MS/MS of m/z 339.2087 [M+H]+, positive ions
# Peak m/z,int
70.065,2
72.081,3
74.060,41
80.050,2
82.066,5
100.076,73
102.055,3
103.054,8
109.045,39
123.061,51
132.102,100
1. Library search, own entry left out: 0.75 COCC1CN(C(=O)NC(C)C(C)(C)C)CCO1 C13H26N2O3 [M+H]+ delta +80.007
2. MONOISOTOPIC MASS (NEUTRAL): 338.2006
3. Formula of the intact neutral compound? C18H27FN2O3
4. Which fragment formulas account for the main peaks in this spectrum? 132.102 C6H14NO2+, 100.076 C5H10NO+, 74.060 C3H8NO+
5. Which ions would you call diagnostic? 109.045 = fluorobenzyl; 100.076 = methylene-morpholinium
6. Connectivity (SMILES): COCC1CN(C(=O)NC(c2cccc(F)c2)C(C)(C)C)CCO1
7. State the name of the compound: N-[1-(3-fluorophenyl)-2,2-dimethylpropyl]-2-(methoxymethyl)morpholine-4-carboxamide
8. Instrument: Bruker timsTOF Pro 2
9. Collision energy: 40 eV
10. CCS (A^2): 178.3
